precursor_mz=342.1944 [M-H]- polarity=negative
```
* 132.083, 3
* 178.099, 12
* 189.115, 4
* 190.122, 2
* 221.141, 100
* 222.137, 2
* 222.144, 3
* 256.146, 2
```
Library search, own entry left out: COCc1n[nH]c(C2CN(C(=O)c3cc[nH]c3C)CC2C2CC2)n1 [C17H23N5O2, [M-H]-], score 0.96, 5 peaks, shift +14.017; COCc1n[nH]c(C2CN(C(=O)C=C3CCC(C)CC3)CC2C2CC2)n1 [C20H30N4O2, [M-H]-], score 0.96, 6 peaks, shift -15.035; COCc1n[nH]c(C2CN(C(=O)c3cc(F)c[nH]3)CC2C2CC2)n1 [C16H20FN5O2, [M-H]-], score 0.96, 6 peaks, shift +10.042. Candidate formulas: C18H25N5O2 (+2.5 ppm), C17H30ClN3O2 (-2.9 ppm), C12H27F2N5O4 (-4.2 ppm), C17H29NO6 (+6.4 ppm), C11H30FN7S2 (+8.3 ppm); 28 CHNOPSFCl formulas within 10 ppm. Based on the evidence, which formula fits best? C18H25N5O2. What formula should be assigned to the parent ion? C18H24N5O2-. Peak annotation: 221.141 C11H17N4O-; 189.115 C10H13N4-; 178.099 C9H12N3O-. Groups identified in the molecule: amide, methoxy, pyrrolidine. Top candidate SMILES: CCc1[nH]ccc1C(=O)N1CC(c2nc(COC)n[nH]2)C(C2CC2)C1. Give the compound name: 5-[(3R,4R)-4-cyclopropyl-1-(2-ethyl-1H-pyrrole-3-carbonyl)pyrrolidin-3-yl]-3-(methoxymethyl)-1H-1,2,4-triazole. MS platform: Bruker timsTOF Pro 2. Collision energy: 40 eV. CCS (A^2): 194.8.
